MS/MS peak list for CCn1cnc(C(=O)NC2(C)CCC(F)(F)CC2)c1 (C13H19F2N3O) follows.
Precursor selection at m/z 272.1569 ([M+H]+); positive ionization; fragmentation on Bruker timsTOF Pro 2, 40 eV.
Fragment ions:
big peaks | 123.0561 [C6H7N2O+]
mid-size peaks | 95.0250 [C4H3N2O+], 113.0770 [C7H10F+]
small peaks | 93.0709
Ion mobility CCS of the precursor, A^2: 168.6
